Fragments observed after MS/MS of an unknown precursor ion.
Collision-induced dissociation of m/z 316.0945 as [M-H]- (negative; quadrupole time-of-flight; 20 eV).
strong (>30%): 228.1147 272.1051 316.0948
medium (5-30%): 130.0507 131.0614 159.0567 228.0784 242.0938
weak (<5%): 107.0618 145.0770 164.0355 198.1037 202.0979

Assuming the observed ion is [M-H]-, M is 316.0945 + 1.0073 = 317.1018 Da.
Entry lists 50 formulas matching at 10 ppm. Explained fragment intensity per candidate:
C15H15N3O5 +1.9 ppm, 100%
C9H16N7O4P +5.2 ppm, 100%
C14H16N5O2P -7.5 ppm, 100%
Parsimony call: C15H15N3O5 (+1.9 ppm, RDBE 10) beats C9H16N7O4P, which covers the fragments equally but needs more heteroatom kinds.
Diagnostic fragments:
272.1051 C14H14N3O3-, loss of carbon dioxide (CO2)
228.1147 C13H14N3O-, loss of C2O4
228.0784 C12H10N3O2-, loss of C3H4O3
159.0567 C9H7N2O-, loss of C6H7NO4
131.0614 C8H7N2-, loss of C7H7NO5
Suggested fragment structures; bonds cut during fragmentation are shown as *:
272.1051 *C1CN(C(=O)c2cnc3cc(C)ccn3c2=O)CCO1
159.0567 *c1cnc2cc(C)ccn2c1=O
Verdict: Cc1ccn2c(=O)c(C(=O)N3CCOC(C(=O)O)C3)cnc2c1 (formula C15H15N3O5).
